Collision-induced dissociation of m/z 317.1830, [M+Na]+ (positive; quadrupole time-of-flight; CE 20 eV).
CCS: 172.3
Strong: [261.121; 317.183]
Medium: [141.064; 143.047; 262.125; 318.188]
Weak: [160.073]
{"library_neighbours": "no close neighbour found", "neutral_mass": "294.1943", "formula": "C16H26N2O3", "precursor_ion": "C16H26N2NaO3+", "fragments": "261.121 C12H18N2NaO3+, 160.073 C8H11NNaO+, 143.047 C8H8NaO+, 141.064 C4H10N2NaO2+", "neutral_losses": "C4H8 (butene) to 261.121", "groups": "alcohol, urea, benzene ring", "name": "1-{[2-(tert-butoxy)-4-methylphenyl]methyl}-3-(3-hydroxypropyl)urea", "smiles": "c1(CNC(=O)NCCCO)ccc(C)cc1OC(C)(C)C"}
